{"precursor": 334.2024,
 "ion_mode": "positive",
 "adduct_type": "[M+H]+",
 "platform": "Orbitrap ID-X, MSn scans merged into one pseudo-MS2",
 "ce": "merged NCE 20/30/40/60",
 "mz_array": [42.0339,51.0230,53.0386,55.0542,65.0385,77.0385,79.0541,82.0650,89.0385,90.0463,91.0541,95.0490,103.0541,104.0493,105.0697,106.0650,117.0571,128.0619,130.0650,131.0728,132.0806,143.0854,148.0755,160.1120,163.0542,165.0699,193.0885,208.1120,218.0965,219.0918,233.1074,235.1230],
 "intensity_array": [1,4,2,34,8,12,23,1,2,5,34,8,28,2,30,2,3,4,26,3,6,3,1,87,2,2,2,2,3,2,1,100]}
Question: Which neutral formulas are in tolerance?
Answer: C12H24F5N5 (-0.2 ppm), C20H23N5 (-0.7 ppm), C19H27NO4 (+3.3 ppm), C17H29F2NOS (+4.0 ppm), C9H25F2N7O4 (+4.5 ppm); 10 CHNOPSFCl formulas within 5 ppm
Question: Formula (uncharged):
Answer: C20H23N5
Question: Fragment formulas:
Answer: 160.1120 C11H14N+; 105.0697 C8H9+; 103.0541 C8H7+; 91.0541 C7H7+; 55.0542 C4H7+
Question: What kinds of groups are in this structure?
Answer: benzene ring
Question: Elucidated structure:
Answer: CCC(C)(N=Cc1ccccc1)c1nnnn1-c1c(C)cccc1C
